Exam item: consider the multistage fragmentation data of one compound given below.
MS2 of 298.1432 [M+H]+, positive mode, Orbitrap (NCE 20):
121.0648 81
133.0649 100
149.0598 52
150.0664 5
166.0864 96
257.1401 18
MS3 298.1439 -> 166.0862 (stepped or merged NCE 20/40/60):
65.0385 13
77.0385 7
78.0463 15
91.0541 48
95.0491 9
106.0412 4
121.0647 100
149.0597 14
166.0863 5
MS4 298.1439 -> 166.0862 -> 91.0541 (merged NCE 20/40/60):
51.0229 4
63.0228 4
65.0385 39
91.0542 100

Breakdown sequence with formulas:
C18H20NO3+ -(C9H8O)-> C9H12NO2+ -(C2H5NO2)-> C7H7+
FORMULA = C18H19NO3
SMILES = COc1cccc(CC(=O)NC2c3ccccc3CC2O)c1
